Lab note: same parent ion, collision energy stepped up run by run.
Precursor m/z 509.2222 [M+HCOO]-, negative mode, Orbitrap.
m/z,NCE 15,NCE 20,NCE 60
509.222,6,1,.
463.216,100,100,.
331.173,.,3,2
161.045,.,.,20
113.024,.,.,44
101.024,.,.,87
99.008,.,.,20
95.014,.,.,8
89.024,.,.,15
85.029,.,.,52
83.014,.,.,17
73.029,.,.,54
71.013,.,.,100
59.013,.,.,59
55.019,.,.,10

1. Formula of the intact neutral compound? C21H36O11
2. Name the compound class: Prenol lipids / Terpene glycosides
3. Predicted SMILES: CC1(C)C2CC(OC3OC(COC4OCC(O)(CO)C4O)C(O)C(O)C3O)C1(C)CC2O
